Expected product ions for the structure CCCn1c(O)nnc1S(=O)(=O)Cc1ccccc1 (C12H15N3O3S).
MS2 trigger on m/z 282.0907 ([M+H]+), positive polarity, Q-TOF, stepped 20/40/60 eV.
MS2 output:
65.039   32 | 91.055   999 <C7H7+> | 98.035   186 <C3H4N3O+> | 176.083   457 | 218.130   182
